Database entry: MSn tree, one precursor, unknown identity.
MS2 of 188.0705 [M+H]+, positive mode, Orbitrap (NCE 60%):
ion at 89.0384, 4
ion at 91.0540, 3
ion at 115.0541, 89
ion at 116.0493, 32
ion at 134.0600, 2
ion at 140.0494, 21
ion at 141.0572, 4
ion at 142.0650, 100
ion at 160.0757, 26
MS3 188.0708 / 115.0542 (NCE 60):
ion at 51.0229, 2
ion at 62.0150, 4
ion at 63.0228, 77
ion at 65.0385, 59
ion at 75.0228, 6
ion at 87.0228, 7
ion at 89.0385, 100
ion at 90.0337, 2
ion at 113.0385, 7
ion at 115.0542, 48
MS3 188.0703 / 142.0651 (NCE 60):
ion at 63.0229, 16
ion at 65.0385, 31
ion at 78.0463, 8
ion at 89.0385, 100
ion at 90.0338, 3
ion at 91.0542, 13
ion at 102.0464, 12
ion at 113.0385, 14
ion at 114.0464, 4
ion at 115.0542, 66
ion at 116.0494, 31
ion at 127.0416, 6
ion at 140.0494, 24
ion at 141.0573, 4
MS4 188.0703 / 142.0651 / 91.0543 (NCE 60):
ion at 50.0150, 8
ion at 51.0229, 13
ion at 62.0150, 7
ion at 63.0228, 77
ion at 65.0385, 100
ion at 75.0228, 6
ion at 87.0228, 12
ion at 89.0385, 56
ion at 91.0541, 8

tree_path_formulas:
C11H10NO2+, minus CH2O2 gives C10H8N+, minus C3HN gives C7H7+
FORMULA	C11H9NO2
SMILES	Cc1ccc2nc(C(=O)O)ccc2c1
NAME	6-methylquinoline-2-carboxylic acid
